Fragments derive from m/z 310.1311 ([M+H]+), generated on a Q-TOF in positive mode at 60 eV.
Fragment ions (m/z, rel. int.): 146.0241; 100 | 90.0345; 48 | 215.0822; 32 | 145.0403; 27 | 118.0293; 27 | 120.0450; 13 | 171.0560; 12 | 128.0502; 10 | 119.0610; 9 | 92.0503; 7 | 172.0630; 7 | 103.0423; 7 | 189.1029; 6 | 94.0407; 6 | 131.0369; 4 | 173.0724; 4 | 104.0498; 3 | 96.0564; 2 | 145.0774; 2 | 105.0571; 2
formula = C16H15N5O2
groups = amide; aniline nitrogen; benzene ring
smiles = Cc1nc(-c2ccc(NC(=O)c3nccnc3N)cc2)oc1C
